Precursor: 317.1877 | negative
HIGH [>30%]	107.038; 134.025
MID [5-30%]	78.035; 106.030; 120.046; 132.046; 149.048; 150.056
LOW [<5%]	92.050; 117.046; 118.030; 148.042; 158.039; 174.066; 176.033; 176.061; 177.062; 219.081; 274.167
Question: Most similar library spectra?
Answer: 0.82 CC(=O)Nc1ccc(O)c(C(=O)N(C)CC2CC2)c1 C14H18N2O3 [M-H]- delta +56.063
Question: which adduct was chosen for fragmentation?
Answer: [M-H]-
Question: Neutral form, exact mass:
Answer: 318.1943
Question: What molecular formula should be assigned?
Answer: C18H26N2O3
Question: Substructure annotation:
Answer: amide, phenol, benzene ring, pyrrolidine
Question: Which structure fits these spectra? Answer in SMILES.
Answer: CC(=O)Nc1ccc(O)c(C(=O)N2CCCC2CCC(C)C)c1
Question: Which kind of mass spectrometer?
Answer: Bruker timsTOF Pro 2
Question: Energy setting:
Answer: 60 eV
Question: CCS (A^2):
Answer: 183.1
